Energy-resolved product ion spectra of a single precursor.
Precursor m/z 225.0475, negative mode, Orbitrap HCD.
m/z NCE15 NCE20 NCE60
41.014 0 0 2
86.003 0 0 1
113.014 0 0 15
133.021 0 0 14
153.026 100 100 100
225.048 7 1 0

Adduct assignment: [M-H]-
Deduce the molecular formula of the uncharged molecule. C10H8F2N2O2
SMILES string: O=C(O)CCn1cnc2cc(F)c(F)cc21
Which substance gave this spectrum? 3-(5,6-difluoro-1H-1,3-benzodiazol-1-yl)propanoic acid
